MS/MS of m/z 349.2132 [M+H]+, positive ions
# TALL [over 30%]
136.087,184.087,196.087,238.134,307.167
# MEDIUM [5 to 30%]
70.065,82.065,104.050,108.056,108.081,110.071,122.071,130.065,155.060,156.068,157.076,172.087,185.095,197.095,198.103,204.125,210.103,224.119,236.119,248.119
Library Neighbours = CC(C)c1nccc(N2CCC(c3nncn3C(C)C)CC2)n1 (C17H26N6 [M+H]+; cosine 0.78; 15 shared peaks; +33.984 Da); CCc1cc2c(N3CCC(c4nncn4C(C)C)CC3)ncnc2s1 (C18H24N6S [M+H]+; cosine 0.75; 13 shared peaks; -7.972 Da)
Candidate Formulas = C20H24N6 (-0.9 ppm), C12H28N8O2S (+0.9 ppm), C17H25FN6O (-4.2 ppm); 14 CHNOPSFCl formulas within 5 ppm
Formula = C20H24N6
Fragments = 307.167 C17H19N6+; 238.134 C15H16N3+; 196.087 C12H10N3+; 185.095 C11H11N3+; 184.087 C11H10N3+; 172.087 C10H10N3+; 136.087 C7H10N3+; 82.065 C5H8N+
Neutral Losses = C3H6 (propene) to 307.167
Rdbe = 12
Groups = benzene ring; piperidine; pyrimidine
Smiles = C1CN(c2ccnc(-c3ccccc3)n2)CCC1c1nncn1C(C)C
Instrument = Orbitrap ID-X
Collision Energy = 60% (normalized)
